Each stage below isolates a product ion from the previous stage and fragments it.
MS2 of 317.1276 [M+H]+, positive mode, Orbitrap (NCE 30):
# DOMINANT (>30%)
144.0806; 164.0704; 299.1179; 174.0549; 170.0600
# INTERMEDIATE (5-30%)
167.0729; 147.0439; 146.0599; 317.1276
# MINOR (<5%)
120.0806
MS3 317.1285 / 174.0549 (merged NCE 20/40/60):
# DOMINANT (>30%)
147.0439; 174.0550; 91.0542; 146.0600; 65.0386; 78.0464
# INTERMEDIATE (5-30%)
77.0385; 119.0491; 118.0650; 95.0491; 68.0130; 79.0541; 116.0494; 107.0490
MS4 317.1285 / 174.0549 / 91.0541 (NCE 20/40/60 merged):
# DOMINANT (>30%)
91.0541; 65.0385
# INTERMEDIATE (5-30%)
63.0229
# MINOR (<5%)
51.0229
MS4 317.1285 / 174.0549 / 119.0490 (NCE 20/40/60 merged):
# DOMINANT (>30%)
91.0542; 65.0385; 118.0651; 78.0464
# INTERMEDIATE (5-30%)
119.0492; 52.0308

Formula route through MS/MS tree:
C20H17N2O2+, minus C10H9N gives C10H8NO2+, minus C2HNO gives C8H7O+
Question: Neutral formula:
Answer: C20H16N2O2
Question: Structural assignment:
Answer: Cc1ccc2onc(CC(=O)Nc3ccc4ccccc4c3)c2c1
Question: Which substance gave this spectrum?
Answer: 2-(5-methyl-1,2-benzisoxazol-3-yl)-N-(2-naphthyl)acetamide
